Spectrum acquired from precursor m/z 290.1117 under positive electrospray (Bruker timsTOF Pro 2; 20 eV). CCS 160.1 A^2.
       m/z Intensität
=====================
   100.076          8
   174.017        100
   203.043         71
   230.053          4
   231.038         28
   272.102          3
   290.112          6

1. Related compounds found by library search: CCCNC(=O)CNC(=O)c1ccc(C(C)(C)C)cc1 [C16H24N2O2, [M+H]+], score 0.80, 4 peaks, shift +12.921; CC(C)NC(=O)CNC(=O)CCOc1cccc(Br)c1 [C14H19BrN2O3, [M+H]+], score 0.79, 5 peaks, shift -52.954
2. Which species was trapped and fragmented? [M+H]+
3. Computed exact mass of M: 289.1038
4. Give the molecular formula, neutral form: C12H14F3N3O2
5. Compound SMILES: CC(C)NC(=O)CNC(=O)c1cccnc1C(F)(F)F
